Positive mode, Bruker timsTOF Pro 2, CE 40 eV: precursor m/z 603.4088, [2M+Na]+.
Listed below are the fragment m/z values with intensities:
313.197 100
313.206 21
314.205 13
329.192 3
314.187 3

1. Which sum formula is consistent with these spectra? C16H26N4O
2. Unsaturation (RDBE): 6
